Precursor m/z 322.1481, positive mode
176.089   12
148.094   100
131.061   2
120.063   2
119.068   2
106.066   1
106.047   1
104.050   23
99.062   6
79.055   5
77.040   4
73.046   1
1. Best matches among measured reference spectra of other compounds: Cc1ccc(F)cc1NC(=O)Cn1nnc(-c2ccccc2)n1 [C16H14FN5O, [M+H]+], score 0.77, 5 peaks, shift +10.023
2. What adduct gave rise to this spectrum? [M+H]+
3. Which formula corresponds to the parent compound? C15H17F2N5O
4. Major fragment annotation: 176.089 C8H12F2NO+; 148.094 C7H12F2N+; 99.062 C6H8F+
5. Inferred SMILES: CC1(CC(F)F)CN(C(=O)Cn2nnnc2-c2ccccc2)C1
6. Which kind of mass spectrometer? Bruker timsTOF Pro 2
7. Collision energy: 40 eV
8. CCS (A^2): 173.2
